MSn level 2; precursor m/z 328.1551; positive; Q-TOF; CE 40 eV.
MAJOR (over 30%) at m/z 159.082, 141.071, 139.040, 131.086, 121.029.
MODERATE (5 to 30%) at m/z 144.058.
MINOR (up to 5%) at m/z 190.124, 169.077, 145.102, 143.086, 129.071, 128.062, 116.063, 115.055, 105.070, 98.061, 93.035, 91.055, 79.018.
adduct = [M+H]+
formula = C19H21NO4
smiles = Cc1ccccc1C1CC1C(=O)N(C)Cc1cc(C(=O)O)c(C)o1
